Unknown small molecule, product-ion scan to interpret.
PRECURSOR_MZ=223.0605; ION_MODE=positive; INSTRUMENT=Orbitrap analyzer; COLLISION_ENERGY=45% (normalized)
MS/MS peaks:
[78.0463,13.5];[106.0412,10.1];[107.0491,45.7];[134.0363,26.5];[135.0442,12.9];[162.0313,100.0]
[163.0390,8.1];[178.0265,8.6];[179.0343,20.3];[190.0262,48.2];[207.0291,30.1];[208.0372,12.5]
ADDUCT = [M+H]+
NEUTRAL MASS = 222.0528
PRECURSOR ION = C11H11O5+
FRAGMENTS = 208.0372 C10H8O5+, 207.0291 C10H7O5+, 190.0262 C10H6O4+, 179.0343 C9H7O4+, 178.0265 C9H6O4+, 162.0313 C9H6O3+, 135.0442 C8H7O2+, 134.0363 C8H6O2+
NEUTRAL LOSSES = CH3 (a methyl radical) to 208.0372
FORMULA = C11H10O5
RDBE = 7
CLASS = Phenylpropanoids and polyketides > Coumarins and derivatives > Hydroxycoumarins
NP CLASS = Shikimates and Phenylpropanoids / Coumarins
GROUPS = phenol; methoxy; benzene ring
SMILES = COc1cc2ccc(=O)oc2c(O)c1OC
NAME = Fraxidin
REPORTED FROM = Saposhnikovia divaricata, Salsola laricifolia, Fraxinus ornus, Eurycoma longifolia and 7 more
